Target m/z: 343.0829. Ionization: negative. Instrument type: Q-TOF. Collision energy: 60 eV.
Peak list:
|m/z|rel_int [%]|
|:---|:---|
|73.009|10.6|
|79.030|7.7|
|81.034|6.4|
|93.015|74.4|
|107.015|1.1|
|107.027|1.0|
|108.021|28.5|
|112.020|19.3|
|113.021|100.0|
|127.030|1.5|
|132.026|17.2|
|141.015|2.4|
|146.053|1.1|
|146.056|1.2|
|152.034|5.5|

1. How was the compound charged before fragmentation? [M-H]-
2. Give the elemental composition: C14H12F4N4O2
3. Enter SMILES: O=C(CNC(=O)c1ccc(F)c(F)c1)Nc1cnn(CC(F)F)c1
